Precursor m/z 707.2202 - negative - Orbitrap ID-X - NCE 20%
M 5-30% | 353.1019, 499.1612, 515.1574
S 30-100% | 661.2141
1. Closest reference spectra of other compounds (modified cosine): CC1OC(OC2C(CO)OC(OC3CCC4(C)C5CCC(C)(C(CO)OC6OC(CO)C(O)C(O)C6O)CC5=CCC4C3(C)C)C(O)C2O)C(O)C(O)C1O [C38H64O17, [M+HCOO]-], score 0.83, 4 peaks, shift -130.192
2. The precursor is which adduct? [M+HCOO]-
3. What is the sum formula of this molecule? C32H38O15
4. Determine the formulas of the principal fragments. 661.2141 C32H37O15-; 515.1574 C26H27O11-; 499.1612 C26H27O10-; 353.1019 C20H17O6-
5. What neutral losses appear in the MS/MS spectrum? CH2O2 (formic acid from the adduct) to 661.2141
6. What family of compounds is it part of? Flavonoids
7. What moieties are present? phenol, alcohol, glycoside, benzene ring, prenyl
8. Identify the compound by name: Epimedoside A
9. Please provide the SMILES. O=c1c(OC2OC(C)C(O)C(O)C2O)c(-c2ccc(O)cc2)oc2c(CC=C(C)C)c(OC3OC(CO)C(O)C(O)C3O)cc(O)c12
